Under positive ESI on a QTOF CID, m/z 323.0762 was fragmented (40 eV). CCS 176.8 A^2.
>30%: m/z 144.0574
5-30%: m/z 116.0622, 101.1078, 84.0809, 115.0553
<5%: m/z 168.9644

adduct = [M+H]+
formula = C15H19BrN2O
smiles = NCC1CCN(C(=O)C2CC2c2ccc(Br)cc2)C1
